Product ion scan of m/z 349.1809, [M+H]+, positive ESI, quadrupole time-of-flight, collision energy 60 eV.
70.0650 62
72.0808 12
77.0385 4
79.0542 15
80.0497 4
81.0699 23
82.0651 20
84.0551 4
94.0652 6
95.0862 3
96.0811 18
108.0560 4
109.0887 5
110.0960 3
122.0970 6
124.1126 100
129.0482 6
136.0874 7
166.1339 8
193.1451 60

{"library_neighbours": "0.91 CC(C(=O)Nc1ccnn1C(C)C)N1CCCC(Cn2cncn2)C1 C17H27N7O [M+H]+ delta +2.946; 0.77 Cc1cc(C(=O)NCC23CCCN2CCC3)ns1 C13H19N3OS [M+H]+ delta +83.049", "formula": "C16H24N6OS", "fragments": "193.1451 C10H17N4+; 124.1126 C8H14N+; 82.0651 C5H8N+; 81.0699 C6H9+; 70.0650 C4H8N+", "smiles": "Cc1nc(NC(=O)C(C)N2CCCC(Cn3cncn3)C2)sc1C"}
